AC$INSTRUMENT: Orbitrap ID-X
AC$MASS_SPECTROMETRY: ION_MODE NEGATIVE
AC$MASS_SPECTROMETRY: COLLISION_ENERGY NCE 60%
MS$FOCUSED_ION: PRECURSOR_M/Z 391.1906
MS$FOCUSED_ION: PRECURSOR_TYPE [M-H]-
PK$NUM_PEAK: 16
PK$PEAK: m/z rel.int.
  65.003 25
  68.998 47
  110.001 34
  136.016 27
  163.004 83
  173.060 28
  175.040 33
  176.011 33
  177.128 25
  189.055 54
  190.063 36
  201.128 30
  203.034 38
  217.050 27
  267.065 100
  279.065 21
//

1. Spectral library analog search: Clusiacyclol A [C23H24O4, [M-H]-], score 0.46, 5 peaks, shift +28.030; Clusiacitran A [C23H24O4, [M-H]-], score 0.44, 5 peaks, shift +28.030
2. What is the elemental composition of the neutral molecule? C25H28O4
3. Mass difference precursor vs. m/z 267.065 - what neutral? C9H16
4. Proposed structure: CC(C)=CCCC(C)=CCc1c(O)cc(O)c2c1OC(c1ccccc1)CC2=O
5. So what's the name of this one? 8-[(2E)-3,7-dimethylocta-2,6-dienyl]-5,7-dihydroxy-2-phenyl-2,3-dihydrochromen-4-one
